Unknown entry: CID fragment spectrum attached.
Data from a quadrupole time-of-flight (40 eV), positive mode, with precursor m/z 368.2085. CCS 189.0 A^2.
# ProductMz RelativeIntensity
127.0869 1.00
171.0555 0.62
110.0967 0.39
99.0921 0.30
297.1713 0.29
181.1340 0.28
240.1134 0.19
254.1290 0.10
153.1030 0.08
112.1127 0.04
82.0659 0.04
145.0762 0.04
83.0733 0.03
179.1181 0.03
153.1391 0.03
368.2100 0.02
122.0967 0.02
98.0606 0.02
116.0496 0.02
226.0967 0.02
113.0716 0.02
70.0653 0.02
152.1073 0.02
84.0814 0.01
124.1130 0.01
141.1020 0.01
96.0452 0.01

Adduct [M+H]+ -> M = 368.2085 - 1.0073 = 367.2012 Da
A 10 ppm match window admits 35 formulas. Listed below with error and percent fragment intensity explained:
C12H27ClFN9O +0.3 ppm, 77%
C20H25N5O2 +1.1 ppm, 100%
C12H29N7O4S +2.9 ppm, 81%
C18H30N3O3P -3.4 ppm, 75%
C13H30N5O5P +7.5 ppm, 81%
Assigned: C20H25N5O2; ppm error +1.1; rings + double bonds 11.
Fragment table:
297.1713 C17H21N4O+, loss of C3H5NO
254.1290 C15H16N3O+, loss of C5H10N2O
240.1134 C14H14N3O+, loss of C6H12N2O
181.1340 C10H17N2O+, loss of C10H9N3O
171.0555 C10H7N2O+, loss of C10H19N3O
153.1030 C8H13N2O+, loss of C12H13N3O
127.0869 C6H11N2O+, loss of C14H15N3O
110.0967 C7H12N+, loss of C13H14N4O2
99.0921 C5H11N2+, loss of C15H15N3O2
Spectrum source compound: CN1CCC(N2CCC(NC(=O)c3ccnn3-c3ccccc3)CC2)C1=O, C20H25N5O2.
